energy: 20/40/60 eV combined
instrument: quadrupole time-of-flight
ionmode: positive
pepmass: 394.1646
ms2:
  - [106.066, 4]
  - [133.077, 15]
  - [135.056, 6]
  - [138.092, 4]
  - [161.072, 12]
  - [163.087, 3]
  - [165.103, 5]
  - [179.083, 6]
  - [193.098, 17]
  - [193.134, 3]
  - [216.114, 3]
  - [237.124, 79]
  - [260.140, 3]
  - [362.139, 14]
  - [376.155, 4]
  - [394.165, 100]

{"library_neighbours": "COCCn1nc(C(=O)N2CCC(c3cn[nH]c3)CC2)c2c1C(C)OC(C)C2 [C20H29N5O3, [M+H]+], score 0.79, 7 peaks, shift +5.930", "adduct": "[M+H]+", "candidate_formulas": "C18H24ClN5O3 (+1.4 ppm), C16H28F5NS2 (-2.6 ppm), C14H30F2NO5PS (+5.8 ppm), C14H28ClN7S2 (+9.4 ppm); 110 CHNOPSFCl formulas within 10 ppm", "formula": "C18H24ClN5O3", "rdbe": "9", "smiles": "COCCn1nc2c(c1C(=O)N1CC(n3cc(Cl)cn3)C1)CC(C)OC2C"}
